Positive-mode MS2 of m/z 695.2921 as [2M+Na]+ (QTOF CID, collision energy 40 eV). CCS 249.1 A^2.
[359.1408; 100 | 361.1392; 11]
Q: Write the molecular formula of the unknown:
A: C17H24N2O3S
Q: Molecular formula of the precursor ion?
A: C34H48N4NaO6S2+
